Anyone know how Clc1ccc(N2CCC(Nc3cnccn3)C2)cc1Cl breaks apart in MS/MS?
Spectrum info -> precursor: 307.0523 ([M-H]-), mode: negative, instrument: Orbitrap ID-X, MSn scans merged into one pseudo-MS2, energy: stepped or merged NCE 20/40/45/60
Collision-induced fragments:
m/z 40.019:7% | 41.014:5% | 67.030:12% | 93.046:16% | 94.041:100% | 132.057:13% | 134.072:18% | 159.972:15% | 183.972:6% | 307.052:88%.
